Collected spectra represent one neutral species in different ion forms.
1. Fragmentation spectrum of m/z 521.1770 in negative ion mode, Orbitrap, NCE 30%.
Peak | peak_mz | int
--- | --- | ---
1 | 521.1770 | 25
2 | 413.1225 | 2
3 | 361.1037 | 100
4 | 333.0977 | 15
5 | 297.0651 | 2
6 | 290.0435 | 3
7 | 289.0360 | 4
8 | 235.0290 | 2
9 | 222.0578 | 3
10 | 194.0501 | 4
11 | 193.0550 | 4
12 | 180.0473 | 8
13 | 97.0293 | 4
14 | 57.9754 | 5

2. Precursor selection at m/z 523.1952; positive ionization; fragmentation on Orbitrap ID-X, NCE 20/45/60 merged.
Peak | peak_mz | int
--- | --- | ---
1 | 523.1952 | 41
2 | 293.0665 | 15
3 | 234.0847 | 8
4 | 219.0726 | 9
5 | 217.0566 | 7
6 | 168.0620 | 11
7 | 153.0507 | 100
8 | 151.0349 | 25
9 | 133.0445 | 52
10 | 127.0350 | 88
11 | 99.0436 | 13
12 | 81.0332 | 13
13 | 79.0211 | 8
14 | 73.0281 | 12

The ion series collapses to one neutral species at 522.1843 from 521.1770 as [M-H]-, 522.1879 from 523.1952 as [M+H]+.
Which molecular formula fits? C23H28F2N6O4S. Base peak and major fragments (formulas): from the [M-H]- precursor, 194.0501 C7H8N5S-; 97.0293 C5H5O2-. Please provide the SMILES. CCCSc1nc(NC2CC2c2ccc(F)c(F)c2)c2nnn(C3CC(OCCO)C(O)C3O)c2n1. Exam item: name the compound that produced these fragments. Ticagrelor.
